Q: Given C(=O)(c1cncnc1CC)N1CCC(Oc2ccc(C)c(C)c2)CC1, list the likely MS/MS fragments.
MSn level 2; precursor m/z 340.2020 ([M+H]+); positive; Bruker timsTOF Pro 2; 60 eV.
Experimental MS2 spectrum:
67.041;0.05 C4H5N+
79.029;0.07 C4H3N2+
80.049;1.00 C5H6N+
81.045;0.04 C4H5N2+
82.065;0.33 C5H8N+
84.081;0.42 C5H10N+
92.049;0.04 C6H6N+
105.070;0.04 C8H9+
107.061;0.78 C6H7N2+
108.045;0.65 C6H6NO+
109.039;0.06 C5H5N2O+
109.076;0.12 C6H9N2+
110.060;0.17 C6H8NO+
119.061;0.04 C7H7N2+
121.076;0.07
135.056;0.91 C7H7N2O+
137.072;0.14 C7H9N2O+
148.051;0.06 C7H6N3O+
151.087;0.04
162.066;0.04 C8H8N3O+
